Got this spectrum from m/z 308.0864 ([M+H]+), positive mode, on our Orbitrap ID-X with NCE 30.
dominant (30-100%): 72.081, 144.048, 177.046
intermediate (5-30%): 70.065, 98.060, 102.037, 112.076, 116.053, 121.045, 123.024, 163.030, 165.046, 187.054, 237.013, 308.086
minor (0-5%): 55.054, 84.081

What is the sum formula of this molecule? C14H14FN3O2S. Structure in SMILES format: O=C(CSc1nnc(-c2ccccc2F)o1)N1CCCC1.
